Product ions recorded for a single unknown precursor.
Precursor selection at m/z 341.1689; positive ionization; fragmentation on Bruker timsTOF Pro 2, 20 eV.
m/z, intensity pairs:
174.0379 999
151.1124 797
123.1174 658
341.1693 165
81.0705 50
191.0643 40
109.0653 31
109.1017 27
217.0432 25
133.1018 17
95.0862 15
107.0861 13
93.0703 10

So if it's [M+H]+, the molecule itself is 341.1689 - 1.0073 = 340.1616 Da.
Elemental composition C20H24N2OS (+2.0 ppm, RDBE 10), picked from 46 formulas within 10 ppm.
Which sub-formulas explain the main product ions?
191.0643 C10H11N2S+, loss of C10H14O
174.0379 C10H8NS+, loss of C10H17NO
151.1124 C10H15O+, loss of C10H10N2S
123.1174 C9H15+, loss of C11H10N2OS
109.0653 C7H9O+, loss of C13H16N2S
81.0705 C6H9+, loss of C14H16N2OS
Cleavage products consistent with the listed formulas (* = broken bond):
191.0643 *NC(c1ccccc1)c1nccs1
174.0379 *C(c1ccccc1)c1nccs1
151.1124 *C(=O)C1C(C=C(C)C)C1(C)C
123.1174 *C1C(C=C(C)C)C1(C)C
Identification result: 2,2-dimethyl-3-(2-methylprop-1-en-1-yl)-N-[phenyl(1,3-thiazol-2-yl)methyl]cyclopropane-1-carboxamide (C20H24N2OS) with SMILES n1ccsc1C(NC(=O)C1C(C=C(C)C)C1(C)C)c1ccccc1.
